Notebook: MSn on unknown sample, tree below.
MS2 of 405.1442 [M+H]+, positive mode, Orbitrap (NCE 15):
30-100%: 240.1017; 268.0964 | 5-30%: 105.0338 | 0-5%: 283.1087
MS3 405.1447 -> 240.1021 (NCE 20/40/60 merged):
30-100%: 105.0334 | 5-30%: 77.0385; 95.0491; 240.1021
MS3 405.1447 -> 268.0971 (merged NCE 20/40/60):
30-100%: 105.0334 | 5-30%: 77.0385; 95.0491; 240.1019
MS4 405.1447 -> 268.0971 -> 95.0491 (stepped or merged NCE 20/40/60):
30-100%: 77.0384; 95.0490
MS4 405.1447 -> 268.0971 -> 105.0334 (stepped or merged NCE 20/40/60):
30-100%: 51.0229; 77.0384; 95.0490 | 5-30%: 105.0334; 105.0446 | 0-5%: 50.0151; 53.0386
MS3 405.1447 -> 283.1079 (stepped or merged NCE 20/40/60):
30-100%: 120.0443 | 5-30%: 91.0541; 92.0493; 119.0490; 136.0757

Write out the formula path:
C23H21N2O5+ -(C8H7NO3)-> C15H14NO2+
C23H21N2O5+ -(C7H7NO2)-> C16H14NO3+ -(C10H7NO2)-> C6H7O+
C23H21N2O5+ -(C7H7NO2)-> C16H14NO3+ -(C9H9NO2)-> C7H5O+
C23H21N2O5+ -(C7H6O2)-> C16H15N2O3+
1. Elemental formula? C23H20N2O5
2. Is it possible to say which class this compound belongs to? Organic acids and derivatives > Carboxylic acids and derivatives > Amino acids, peptides, and analogues
3. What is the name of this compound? bentiromide
4. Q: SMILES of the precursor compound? c1cc(C(=O)O)ccc1NC(=O)C(Cc1ccc(O)cc1)NC(=O)c1ccccc1
